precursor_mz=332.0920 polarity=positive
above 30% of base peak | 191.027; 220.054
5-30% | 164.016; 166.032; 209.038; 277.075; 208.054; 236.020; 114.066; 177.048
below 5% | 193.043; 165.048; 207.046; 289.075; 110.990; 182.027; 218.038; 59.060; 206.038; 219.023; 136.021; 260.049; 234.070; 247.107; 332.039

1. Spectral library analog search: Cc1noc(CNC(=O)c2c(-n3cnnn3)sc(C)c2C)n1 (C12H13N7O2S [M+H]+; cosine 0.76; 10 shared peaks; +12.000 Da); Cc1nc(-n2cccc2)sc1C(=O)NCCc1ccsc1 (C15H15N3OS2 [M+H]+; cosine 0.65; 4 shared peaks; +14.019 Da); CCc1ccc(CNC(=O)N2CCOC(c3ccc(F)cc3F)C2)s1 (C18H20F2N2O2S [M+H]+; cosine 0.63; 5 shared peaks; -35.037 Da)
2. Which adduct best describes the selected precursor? [M+H]+
3. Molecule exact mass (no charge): 331.0851
4. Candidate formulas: C10H17ClF3N5S (+0.6 ppm), C13H13N7O2S (-1.3 ppm), C14H19Cl2N3O2 (-2.1 ppm), C8H13F4N7OS (+2.7 ppm), C10H14FN7O3S (-4.7 ppm); 36 CHNOPSFCl formulas within 5 ppm
5. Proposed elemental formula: C13H13N7O2S
6. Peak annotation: 220.054 C10H10N3OS+, 166.032 C8H8NOS+, 164.016 C8H6NOS+
7. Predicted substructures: amide, thiophene
8. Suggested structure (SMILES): Cc1noc(CNC(=O)c2c(-n3cnnn3)sc3c2CCC3)n1
9. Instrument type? Orbitrap ID-X
10. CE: NCE 20%
